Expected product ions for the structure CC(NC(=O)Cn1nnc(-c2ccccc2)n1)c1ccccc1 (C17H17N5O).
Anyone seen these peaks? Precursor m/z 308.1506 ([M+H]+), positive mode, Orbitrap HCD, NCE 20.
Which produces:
44.0492  0.071 (C2H6N+)
91.0538  0.152 (C7H7+)
100.0751  0.038
101.0453  0.069
104.0489  0.052 (C7H6N+)
105.0694  0.891 (C8H9+)
114.0909  0.039
117.0693  0.232
133.0756  0.040
145.0644  0.096 (C10H9O+)
161.0704  0.205
162.0909  0.227 (C10H12NO+)
204.0875  0.046 (C9H10N5O+)
205.1082  0.049
308.1500  1.000 (C17H18N5O+)
